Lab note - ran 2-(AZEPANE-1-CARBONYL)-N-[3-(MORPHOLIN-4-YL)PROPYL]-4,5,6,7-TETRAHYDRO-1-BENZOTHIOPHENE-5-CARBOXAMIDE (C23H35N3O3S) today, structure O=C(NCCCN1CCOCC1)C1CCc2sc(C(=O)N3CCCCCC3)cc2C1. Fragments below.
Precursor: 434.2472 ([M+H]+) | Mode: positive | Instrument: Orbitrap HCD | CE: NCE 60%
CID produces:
Peak m/z: 347.1788; 319.1480; 290.1212; 289.1373; 262.1262; 250.0898; 248.0741; 220.0793; 193.0317; 190.0320; 165.0367; 137.0417; 128.1067; 126.0911; 112.0754; 100.0755; 98.0961; 83.0853; 70.0648; 55.0541
I(rel): 74; 4; 10; 29; 100; 41; 37; 12; 5; 14; 8; 50; 12; 77; 36; 9; 33; 26; 5; 30
ion: C19H27N2O2S+; C17H23N2O2S+; C16H20NO2S+; C16H21N2OS+; C15H20NOS+; C13H16NO2S+; C13H14NO2S+; C12H14NOS+; C10H9O2S+; C10H8NOS+; C9H9OS+; C8H9S+; C7H14NO+; C7H12NO+; C6H10NO+; C5H10NO+; C6H12N+; C6H11+; C4H8N+; C4H7+
